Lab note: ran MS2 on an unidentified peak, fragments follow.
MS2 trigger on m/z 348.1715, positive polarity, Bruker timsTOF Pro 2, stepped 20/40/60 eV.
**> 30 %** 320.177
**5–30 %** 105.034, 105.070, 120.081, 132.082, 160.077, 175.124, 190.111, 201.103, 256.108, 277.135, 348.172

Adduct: [M+H]+
Formula: C21H21N3O2
Smiles: Cc1ccccc1C1C(=O)NCCN1Cc1cc(-c2ccccc2)on1
